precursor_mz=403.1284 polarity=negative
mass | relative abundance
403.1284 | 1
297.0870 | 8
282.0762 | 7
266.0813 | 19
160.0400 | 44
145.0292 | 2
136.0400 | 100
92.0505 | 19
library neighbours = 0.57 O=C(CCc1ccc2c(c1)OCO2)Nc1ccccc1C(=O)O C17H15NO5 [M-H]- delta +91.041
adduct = [M-H]-
formula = C23H20N2O5
rdbe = 15
smiles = O=C(O)c1ccc(NC(=O)C(Cc2ccc(O)cc2)NC(=O)c2ccccc2)cc1
name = bentiromide
instrument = Orbitrap ID-X
collision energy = 30% (normalized)
